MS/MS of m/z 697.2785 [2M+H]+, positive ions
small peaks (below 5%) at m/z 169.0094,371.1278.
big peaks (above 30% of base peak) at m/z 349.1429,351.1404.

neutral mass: 348.1353
formula: C17H21ClN4O2
instrument: Bruker timsTOF Pro 2
collision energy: 40 eV
ccs: 257.0
